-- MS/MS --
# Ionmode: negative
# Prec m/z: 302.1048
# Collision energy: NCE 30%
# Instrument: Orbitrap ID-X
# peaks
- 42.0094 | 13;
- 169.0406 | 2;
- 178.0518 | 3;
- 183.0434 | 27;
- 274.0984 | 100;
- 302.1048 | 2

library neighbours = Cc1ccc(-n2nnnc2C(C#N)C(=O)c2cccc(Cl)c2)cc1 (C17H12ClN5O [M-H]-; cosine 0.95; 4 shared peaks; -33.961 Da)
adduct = [M-H]-
candidate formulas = C17H13N5O (+0.2 ppm), C10H23Cl2N3O3 (+1.4 ppm), C17H21NS2 (+1.8 ppm), C14H22FNOS2 (-2.0 ppm); 18 CHNOPSFCl formulas within 5 ppm
formula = C17H13N5O
name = 3-[1-(4-methylphenyl)-1H-tetraazol-5-yl]-4(1H)-quinolinone
smiles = Cc1ccc(-n2nnnc2-c2c[nH]c3ccccc3c2=O)cc1
